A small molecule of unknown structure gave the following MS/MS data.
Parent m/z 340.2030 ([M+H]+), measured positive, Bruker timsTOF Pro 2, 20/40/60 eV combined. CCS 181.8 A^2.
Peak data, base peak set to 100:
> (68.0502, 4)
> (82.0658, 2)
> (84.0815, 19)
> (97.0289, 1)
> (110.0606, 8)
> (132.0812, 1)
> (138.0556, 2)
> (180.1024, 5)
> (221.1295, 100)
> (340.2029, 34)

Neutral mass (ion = [M+H]+): 340.2030 - 1.0073 = 339.1957 Da.
Taking C20H25N3O2 from the 27 candidates at 10 ppm (+3.1 ppm error, RDBE 10).
Product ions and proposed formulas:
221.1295 C12H17N2O2+, loss of C8H9N
180.1024 C10H14NO2+, loss of C10H12N2
110.0606 C6H8NO+, loss of C14H18N2O
84.0815 C5H10N+, loss of C15H16N2O2
68.0502 C4H6N+, loss of C16H20N2O2
Here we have 1-{2-[(2,3-dihydro-1H-indol-1-yl)methyl]pyrrolidin-1-yl}-2-(3,5-dimethyl-1,2-oxazol-4-yl)ethan-1-one, C20H25N3O2, whose SMILES is Cc1noc(C)c1CC(=O)N1CCCC1CN1CCc2ccccc21.
